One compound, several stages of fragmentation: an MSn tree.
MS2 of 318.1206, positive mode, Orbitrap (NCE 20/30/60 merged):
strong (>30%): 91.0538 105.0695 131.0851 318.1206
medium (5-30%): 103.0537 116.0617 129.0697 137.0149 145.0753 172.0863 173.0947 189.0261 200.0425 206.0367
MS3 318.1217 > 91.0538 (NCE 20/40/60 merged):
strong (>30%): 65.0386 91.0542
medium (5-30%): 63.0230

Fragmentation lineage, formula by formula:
C17H15F3N3+ -(C10H8F3N3)-> C7H7+
So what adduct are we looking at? [M+H]+. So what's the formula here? C17H14F3N3. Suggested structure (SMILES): CC1c2ccccc2CCN1c1ccc(C(F)(F)F)c(C#N)n1.
